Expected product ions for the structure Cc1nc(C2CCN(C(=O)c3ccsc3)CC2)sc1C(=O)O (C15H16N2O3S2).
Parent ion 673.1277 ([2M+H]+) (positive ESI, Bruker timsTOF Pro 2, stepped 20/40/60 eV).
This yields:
110.990 55 C5H3OS+
337.067 100 C15H17N2O3S2+
